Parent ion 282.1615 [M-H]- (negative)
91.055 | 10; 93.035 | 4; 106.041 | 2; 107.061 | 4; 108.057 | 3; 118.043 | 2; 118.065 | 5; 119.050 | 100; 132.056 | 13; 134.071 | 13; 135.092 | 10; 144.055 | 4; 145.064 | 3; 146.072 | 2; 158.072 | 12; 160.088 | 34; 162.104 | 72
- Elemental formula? C17H21N3O
- Annotated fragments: 162.104 C9H12N3-, 160.088 C9H10N3-, 119.050 C8H7O-
- Elucidated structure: CC(Nc1ncnc2c1CCCCC2)c1cccc(O)c1
- Instrument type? Bruker timsTOF Pro 2
- Which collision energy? 60 eV
- Collision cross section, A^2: 179.6
